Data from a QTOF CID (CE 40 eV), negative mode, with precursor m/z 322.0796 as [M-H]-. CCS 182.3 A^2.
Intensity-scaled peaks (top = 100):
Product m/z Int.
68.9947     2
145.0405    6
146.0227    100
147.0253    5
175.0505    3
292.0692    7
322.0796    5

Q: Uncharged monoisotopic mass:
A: 323.0882
Q: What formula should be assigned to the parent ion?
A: C15H11F3N3O2-
Q: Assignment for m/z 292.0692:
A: C14H9F3N3O-
Q: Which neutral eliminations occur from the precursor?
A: CH2O (formaldehyde) to 292.0692
Q: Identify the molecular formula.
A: C15H12F3N3O2
Q: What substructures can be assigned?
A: amide, pyridine, trifluoromethyl
Q: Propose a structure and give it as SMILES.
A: O=C(Nc1cnc2c(c1)COCC2)c1ccc(C(F)(F)F)nc1
